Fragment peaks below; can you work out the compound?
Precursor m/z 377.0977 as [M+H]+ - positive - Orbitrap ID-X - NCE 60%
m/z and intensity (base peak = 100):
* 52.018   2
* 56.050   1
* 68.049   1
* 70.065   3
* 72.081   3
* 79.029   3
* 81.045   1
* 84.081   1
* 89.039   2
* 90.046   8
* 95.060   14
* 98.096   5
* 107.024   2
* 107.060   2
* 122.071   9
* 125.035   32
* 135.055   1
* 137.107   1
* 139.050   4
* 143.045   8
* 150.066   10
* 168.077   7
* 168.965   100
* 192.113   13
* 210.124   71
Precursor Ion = C17H22BrN4O+
Fragments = 192.113 C10H14N3O+; 168.965 C7H6Br+; 150.066 C7H8N3O+; 122.071 C6H8N3+; 95.060 C5H7N2+
Formula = C17H21BrN4O
Smiles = Brc1ccc(CNC(=O)c2cn3c(n2)CN(CCC)CC3)cc1
Name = N-[(4-BROMOPHENYL)METHYL]-7-PROPYL-5H,6H,7H,8H-IMIDAZO[1,2-A]PYRAZINE-2-CARBOXAMIDE
